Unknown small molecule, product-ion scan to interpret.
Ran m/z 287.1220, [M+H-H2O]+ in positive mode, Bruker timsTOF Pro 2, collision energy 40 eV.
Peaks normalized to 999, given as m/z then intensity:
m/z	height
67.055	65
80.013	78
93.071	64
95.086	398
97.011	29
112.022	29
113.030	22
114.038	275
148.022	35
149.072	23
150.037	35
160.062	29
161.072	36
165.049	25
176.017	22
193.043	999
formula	C16H20N2O2S
smiles	Cc1ccc(-c2ccc(=O)n(CC3(O)CCCCC3)n2)s1
